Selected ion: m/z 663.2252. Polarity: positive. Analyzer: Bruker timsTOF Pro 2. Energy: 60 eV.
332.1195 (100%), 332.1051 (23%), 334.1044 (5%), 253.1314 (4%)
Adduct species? [2M+H]+. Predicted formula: C15H17N5O2S. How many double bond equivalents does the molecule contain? 10.
